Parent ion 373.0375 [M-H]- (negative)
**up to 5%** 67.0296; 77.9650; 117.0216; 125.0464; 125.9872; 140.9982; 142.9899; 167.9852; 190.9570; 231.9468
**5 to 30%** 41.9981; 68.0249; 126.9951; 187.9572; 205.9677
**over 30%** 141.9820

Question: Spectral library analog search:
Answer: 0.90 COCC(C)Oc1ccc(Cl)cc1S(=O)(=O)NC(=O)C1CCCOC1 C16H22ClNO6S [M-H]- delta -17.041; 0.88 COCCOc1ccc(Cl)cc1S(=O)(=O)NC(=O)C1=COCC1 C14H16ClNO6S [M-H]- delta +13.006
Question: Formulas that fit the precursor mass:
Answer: C15H12F2O9 (-0.4 ppm), C13H15ClN4O5S (-1.0 ppm), C10H15F5O7S (-2.9 ppm); 92 CHNOPSFCl formulas within 5 ppm
Question: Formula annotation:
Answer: C13H15ClN4O5S
Question: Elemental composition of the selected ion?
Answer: C13H14ClN4O5S-
Question: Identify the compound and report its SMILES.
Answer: n1cncn1CC(=O)NS(=O)(=O)c1cc(Cl)ccc1OCCOC
Question: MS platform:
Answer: Orbitrap ID-X
Question: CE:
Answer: NCE 60%
